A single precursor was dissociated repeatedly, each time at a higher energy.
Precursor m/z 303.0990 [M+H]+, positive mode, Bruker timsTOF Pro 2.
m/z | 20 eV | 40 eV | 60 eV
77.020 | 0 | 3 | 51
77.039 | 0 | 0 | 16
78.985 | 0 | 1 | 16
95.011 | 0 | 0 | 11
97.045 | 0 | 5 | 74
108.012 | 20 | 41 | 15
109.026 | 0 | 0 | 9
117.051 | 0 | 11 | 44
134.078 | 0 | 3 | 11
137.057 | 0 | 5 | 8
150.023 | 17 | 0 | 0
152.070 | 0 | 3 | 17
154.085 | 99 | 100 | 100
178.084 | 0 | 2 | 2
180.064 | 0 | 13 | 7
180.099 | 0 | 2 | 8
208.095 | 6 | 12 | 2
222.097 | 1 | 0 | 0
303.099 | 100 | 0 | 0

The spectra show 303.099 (C10H18F3N2O3S+) as the strongest signal at low energy, with 154.085 (C6H11F3N+) taking its place at high energy.
- Give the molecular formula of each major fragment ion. 208.095 C9H13F3NO+, 180.064 C7H9F3NO+, 154.085 C6H11F3N+, 150.023 C4H8NO3S+, 134.078 C6H10F2N+, 117.051 C6H7F2+, 108.012 C2H6NO2S+, 97.045 C6H6F+
- Which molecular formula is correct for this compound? C10H17F3N2O3S
- Resolved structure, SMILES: CS(=O)(=O)NCCC(=O)N1CCCC(C(F)(F)F)C1
